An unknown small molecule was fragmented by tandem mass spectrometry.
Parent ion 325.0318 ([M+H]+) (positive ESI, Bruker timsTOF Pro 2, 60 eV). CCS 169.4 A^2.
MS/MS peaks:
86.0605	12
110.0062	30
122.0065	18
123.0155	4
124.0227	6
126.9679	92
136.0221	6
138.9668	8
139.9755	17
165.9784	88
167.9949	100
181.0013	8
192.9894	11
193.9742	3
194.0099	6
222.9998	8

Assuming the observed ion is [M+H]+, M is 325.0318 - 1.0073 = 324.0245 Da.
Within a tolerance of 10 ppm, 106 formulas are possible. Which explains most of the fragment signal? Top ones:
C7H9ClF4N4O4 -1.0 ppm, 98%
C13H12N2O4S2 +2.1 ppm, 100%
C8H7F3N6O3S -2.2 ppm, 100%
C9H11F2N4O3PS -3.8 ppm, 100%
Coverage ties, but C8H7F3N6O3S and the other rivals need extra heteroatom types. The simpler C13H12N2O4S2 is right (+2.1 ppm; RDBE 9).
Key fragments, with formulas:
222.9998 C9H7N2OS2+, loss of C4H6O3
192.9894 C8H5N2S2+, loss of C5H8O4
167.9949 C7H6NS2+, loss of C6H7NO4
165.9784 C7H4NS2+, loss of C6H9NO4
86.0605 C4H8NO+, loss of C9H5NO3S2
Output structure O=C(O)C1CN(C(=O)c2cnc(-c3cccs3)s2)CCO1, formula C13H12N2O4S2.
